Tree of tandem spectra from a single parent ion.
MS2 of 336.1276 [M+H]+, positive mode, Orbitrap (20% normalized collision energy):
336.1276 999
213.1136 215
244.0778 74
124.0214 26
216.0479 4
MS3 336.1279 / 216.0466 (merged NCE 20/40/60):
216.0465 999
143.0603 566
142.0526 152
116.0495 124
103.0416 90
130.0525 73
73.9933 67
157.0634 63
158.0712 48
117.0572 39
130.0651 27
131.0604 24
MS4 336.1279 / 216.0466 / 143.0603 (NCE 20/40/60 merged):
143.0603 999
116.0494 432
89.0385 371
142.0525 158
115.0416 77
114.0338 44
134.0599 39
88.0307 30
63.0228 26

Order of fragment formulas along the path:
C18H18N5S+, minus C8H10N gives C10H8N4S+
Identify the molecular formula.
C18H17N5S
Which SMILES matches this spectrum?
CCn1c(SCc2cccnc2)nnc1-c1c[nH]c2ccccc12
